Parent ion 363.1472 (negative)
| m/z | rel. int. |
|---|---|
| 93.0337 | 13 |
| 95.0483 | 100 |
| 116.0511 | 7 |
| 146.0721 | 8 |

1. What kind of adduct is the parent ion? [M+HCOO]-
2. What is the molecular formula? C16H19FN4O2
3. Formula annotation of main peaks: 146.0721 C8H8N3-, 95.0483 C6H7O-, 93.0337 C6H5O-
4. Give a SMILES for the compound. O=C(CCc1ccco1)NCC1CC(F)CN1c1cccnn1
5. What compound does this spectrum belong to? N-{[(2S,4S)-4-fluoro-1-(pyridazin-3-yl)pyrrolidin-2-yl]methyl}-3-(furan-2-yl)propanamide
6. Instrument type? Bruker timsTOF Pro 2
7. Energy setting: 60 eV
8. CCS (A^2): 196.6
